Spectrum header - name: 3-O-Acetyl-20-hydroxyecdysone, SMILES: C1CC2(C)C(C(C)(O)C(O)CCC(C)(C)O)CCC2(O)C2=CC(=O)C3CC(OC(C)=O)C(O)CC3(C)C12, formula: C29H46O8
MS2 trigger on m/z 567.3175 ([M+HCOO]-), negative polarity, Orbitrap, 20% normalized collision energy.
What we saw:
tall (above 30% of base peak): 44.9976	159.1018	521.3117	567.3174. medium (5-30%): 59.0132	361.2013	461.2904.
